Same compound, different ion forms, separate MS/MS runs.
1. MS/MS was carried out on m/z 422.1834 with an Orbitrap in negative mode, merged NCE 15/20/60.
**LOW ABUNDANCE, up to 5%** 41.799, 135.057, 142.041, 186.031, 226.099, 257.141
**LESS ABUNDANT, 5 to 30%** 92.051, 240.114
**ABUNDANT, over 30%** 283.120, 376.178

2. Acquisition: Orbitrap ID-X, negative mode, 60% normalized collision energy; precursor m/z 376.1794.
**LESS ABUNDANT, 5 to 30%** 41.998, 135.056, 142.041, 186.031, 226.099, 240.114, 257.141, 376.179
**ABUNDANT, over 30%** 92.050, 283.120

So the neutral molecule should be 377.1852 from 422.1834 as [M+HCOO]-, 377.1867 from 376.1794 as [M-H]-.
1. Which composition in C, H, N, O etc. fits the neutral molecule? C21H23N5O2
2. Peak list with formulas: from the [M-H]- precursor, 240.114 C14H14N3O-, 226.099 C13H12N3O-, 142.041 C8H4N3-, 135.056 C7H7N2O-, 92.050 C6H6N-
3. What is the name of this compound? 2-{[1-(1H-1,3-benzodiazole-5-carbonyl)piperidin-4-yl]methyl}-2H,3H,5H,6H,7H-cyclopenta[c]pyridazin-3-one
4. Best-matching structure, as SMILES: O=C(c1ccc2nc[nH]c2c1)N1CCC(Cn2nc3c(cc2=O)CCC3)CC1
